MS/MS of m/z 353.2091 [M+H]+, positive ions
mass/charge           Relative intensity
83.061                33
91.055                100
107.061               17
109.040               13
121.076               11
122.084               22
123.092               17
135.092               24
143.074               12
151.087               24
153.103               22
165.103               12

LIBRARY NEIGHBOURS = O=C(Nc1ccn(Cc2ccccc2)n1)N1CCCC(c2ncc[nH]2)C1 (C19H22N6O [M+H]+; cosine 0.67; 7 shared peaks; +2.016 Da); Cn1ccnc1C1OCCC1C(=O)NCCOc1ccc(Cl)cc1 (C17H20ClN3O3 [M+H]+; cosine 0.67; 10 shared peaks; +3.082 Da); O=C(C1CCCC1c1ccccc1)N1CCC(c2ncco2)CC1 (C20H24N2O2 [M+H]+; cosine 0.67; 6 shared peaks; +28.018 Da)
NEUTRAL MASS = 352.2012
FORMULA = C19H24N6O
FRAGMENTS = 153.103 C8H13N2O+; 151.087 C8H11N2O+; 135.092 C8H11N2+; 123.092 C7H11N2+; 122.084 C7H10N2+; 107.061 C6H7N2+; 91.055 C7H7+; 83.061 C4H7N2+
SMILES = Cn1ccnc1C1OCCC1CNCc1cnnn1Cc1ccccc1
NAME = [(1-benzyl-1H-1,2,3-triazol-5-yl)methyl]({[(2R,3S)-2-(1-methyl-1H-imidazol-2-yl)oxolan-3-yl]methyl})amine
INSTRUMENT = Bruker timsTOF Pro 2
COLLISION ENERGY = 60 eV
CCS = 179.9
